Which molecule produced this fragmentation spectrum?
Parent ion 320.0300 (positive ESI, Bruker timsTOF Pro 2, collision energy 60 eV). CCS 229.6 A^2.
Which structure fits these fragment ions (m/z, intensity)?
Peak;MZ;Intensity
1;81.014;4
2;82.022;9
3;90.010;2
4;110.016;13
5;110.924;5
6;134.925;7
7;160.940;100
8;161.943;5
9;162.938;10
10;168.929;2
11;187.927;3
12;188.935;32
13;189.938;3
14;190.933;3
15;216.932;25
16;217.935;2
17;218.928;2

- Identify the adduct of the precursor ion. [M+H]+
- Elemental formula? C12H15BrFNO3
- Give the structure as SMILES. CCOc1ccc(Br)c(C(=O)NC(C)CO)c1F
- Compound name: 6-bromo-3-ethoxy-2-fluoro-N-[(2S)-1-hydroxypropan-2-yl]benzamide
